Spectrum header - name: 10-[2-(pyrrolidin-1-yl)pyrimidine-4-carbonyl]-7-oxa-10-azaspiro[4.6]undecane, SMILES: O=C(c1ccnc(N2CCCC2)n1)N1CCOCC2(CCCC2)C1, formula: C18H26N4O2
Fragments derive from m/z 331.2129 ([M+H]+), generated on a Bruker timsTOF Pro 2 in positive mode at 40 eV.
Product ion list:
W up to 5%	94.0403 [C4H4N3+], 138.1283 [C9H16N+]
M 5 to 30%	95.0859 [C7H11+], 106.0404 [C5H4N3+], 150.1031 [C8H12N3+], 175.0986 [C9H11N4+], 194.0935 [C9H12N3O2+], 237.1356 [C11H17N4O2+], 331.2139 [C18H27N4O2+]
S over 30%	148.0875 [C8H10N3+], 219.1248 [C11H15N4O+]
CCS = 184.2
